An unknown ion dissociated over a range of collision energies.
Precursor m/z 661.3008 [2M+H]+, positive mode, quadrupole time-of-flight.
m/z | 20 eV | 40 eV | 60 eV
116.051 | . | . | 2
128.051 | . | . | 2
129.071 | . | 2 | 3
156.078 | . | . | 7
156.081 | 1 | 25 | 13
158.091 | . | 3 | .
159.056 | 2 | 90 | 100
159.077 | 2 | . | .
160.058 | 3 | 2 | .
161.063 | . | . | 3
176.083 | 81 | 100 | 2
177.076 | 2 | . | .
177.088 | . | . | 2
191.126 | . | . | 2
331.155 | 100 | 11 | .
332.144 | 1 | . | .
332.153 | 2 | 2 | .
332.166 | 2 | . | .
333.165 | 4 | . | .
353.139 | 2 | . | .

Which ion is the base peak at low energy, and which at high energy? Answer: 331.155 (C20H19N4O+) and 159.056 (C9H7N2O+), respectively.
1. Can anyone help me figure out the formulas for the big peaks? 331.155 C20H19N4O+; 176.083 C9H10N3O+; 159.056 C9H7N2O+; 156.081 C11H10N+
2. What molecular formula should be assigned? C20H18N4O
3. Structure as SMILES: Cn1nc(C(=O)NC2(c3ccc(C#N)cc3)CCC2)c2ccccc21
4. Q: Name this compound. N-[1-(4-cyanophenyl)cyclobutyl]-1-methyl-1H-indazole-3-carboxamide
